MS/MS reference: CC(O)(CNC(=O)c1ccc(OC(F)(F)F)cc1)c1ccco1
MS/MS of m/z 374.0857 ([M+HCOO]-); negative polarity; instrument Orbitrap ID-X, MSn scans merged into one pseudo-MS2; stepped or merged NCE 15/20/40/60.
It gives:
strong (>30%): 84.9906 [CF3O-] 98.0247 [C4H4NO2-] 260.0537 [C11H9F3NO3-] 328.0794 [C15H13F3NO4-]
medium (5-30%): 41.9983 [CNO-] 44.9977 67.0188 [C4H3O-] 70.0297 [C3H4NO-]
weak (<5%): 218.0433 [C9H7F3NO2-]
